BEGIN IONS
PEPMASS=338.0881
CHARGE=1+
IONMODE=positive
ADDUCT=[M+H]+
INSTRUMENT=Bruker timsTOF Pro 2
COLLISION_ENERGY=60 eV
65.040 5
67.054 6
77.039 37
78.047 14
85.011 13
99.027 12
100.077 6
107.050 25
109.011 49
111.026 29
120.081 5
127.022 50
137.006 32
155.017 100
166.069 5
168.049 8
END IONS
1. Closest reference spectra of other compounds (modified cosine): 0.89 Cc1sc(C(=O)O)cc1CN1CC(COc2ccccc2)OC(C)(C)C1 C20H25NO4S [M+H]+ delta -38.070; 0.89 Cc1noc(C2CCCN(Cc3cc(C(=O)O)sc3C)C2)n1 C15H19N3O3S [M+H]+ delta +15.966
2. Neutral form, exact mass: 337.0806
3. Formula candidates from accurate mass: C16H19NO3S2 (+0.6 ppm), C10H17Cl2N7O2 (-3.7 ppm), C12H18F2N3O2PS (-5.1 ppm), C8H20FN3O6S2 (+9.1 ppm); 79 CHNOPSFCl formulas within 10 ppm
4. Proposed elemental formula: C16H19NO3S2
5. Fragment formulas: 155.017 C7H7O2S+; 137.006 C7H5OS+; 127.022 C6H7OS+; 111.026 C6H7S+; 109.011 C6H5S+; 85.011 C4H5S+; 78.047 C6H6+; 77.039 C6H5+
6. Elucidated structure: Cc1sc(C(=O)O)cc1CN(C)Cc1ccc(S(C)=O)cc1
